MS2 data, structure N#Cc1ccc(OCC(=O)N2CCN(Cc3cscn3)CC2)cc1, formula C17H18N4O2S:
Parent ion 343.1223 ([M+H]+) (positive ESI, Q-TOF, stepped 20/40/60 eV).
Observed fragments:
strong (>30%): 343.123 98.006
medium (5-30%): 184.091 70.995
weak (<5%): 203.082 141.048 127.033 126.001 100.002 85.052
